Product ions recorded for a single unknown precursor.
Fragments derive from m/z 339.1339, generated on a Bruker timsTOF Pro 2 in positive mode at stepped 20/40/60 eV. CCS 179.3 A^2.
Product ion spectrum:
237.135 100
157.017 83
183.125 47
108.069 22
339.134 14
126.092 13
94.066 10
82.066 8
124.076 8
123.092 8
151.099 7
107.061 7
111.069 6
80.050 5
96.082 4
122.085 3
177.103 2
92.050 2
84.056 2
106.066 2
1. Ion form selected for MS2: [M+H]+
2. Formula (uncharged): C14H19ClN6O2
3. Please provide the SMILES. COC1CN(C(=O)CCn2cc(Cl)cn2)CC1c1cn(C)nn1
